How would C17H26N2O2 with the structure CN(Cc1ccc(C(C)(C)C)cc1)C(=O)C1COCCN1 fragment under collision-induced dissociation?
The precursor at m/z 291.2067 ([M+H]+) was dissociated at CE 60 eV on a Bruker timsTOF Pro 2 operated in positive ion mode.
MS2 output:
above 30% of base peak: 117.070,132.094. 5-30%: 86.060,91.055,104.063,105.070,115.055,119.086,131.086,147.117. below 5%: 79.054,107.086.
CCS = 175.6
